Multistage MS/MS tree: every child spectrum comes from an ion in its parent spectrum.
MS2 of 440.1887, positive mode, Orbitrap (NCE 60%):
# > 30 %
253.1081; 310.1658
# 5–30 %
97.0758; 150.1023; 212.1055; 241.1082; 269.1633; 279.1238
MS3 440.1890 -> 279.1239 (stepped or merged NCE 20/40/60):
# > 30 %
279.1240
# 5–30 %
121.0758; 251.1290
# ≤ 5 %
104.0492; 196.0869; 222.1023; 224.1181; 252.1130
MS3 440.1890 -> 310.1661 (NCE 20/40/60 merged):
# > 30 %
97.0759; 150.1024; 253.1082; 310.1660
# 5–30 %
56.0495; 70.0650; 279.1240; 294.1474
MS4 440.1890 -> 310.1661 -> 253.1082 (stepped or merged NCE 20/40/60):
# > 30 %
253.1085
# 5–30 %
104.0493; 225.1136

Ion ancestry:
C23H24F2N5O2+ -(C7H9F2NO)-> C16H15N4O+
C23H24F2N5O2+ -(C6H4F2O)-> C17H20N5O+ -(C3H7N)-> C14H13N4O+
Precursor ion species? [M+H]+. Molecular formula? C23H23F2N5O2. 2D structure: CN1CCN(c2ccc(-c3cccc(NC(=O)COc4ccc(F)cc4F)c3)nn2)CC1.
